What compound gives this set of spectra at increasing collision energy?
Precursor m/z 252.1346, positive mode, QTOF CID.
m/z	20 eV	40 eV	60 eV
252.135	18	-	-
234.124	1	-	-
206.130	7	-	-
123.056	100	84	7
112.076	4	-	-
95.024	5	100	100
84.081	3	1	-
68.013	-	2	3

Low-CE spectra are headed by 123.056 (C6H7N2O+); high-CE spectra are headed by 95.024 (C4H3N2O+).
1. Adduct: [M+H]+
2. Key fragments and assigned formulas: 123.056 C6H7N2O+; 95.024 C4H3N2O+
3. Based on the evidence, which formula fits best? C12H17N3O3
4. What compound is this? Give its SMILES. CCn1cc(C(=O)N2CCC(C)(C(=O)O)C2)cn1
